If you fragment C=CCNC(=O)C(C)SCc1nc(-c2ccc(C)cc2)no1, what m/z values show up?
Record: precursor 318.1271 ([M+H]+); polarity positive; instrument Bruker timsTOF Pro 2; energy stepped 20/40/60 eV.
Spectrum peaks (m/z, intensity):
over 30%:
158.064 [C7H12NOS+]
5 to 30%:
84.081 [C5H10N+] 91.055 [C7H7+] 118.066 133.077 [C8H9N2+] 186.059
up to 5%:
144.048 [C6H10NOS+] 147.092 [C9H11N2+]
Collision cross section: 175.3
